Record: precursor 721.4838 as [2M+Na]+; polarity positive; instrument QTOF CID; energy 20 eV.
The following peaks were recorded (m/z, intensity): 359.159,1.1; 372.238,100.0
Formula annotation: C18H31N5O2. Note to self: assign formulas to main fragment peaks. 372.238 C18H31N5NaO2+.
